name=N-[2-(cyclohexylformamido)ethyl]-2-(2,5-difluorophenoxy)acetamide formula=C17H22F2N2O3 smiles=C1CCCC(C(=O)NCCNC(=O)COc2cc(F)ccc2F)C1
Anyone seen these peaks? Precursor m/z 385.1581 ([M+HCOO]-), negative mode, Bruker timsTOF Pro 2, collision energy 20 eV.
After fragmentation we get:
129.0173	4
166.0305	82
229.0801	99
261.1384	3
261.1415	5
261.1447	3
281.1466	14
291.1538	5
319.1468	56
320.1456	5
339.1540	100
